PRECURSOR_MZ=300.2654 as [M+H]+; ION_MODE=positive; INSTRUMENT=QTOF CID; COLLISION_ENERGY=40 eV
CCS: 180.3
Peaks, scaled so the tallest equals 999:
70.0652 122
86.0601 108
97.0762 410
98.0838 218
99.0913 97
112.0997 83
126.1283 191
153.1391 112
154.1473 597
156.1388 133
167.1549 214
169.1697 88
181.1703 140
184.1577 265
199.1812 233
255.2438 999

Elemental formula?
C16H33N3O2
Please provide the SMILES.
NC(=O)C(CCCC)N1CCN(CC(O)C(C)(C)C)CC1
